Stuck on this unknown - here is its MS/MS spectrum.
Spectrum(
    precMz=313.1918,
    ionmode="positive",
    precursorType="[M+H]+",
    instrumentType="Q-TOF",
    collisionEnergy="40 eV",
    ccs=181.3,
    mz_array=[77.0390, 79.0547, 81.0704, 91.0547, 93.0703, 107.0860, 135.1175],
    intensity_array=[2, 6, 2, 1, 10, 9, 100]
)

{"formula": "C19H24N2O2", "name": "N-(adamantan-1-yl)-3-acetamidobenzamide", "smiles": "CC(=O)Nc1cccc(C(=O)NC23CC4CC(CC(C4)C2)C3)c1"}
